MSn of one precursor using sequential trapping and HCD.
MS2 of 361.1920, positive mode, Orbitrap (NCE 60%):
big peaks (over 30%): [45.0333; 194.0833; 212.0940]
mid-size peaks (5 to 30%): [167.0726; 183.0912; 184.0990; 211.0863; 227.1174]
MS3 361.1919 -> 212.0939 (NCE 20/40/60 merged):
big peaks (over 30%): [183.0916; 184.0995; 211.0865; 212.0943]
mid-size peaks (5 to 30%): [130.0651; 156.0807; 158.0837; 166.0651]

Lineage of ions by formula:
C20H26FN2O3+ -(C7H14FO2)-> C13H12N2O+
Adduct	[M+H]+
Formula	C20H25FN2O3
Class	Benzenoids > Benzene and substituted derivatives > Styrenes
Smiles	CNc1ccc(C=Cc2ccc(OCCOCCOCCF)nc2)cc1
Name	Flobetapir
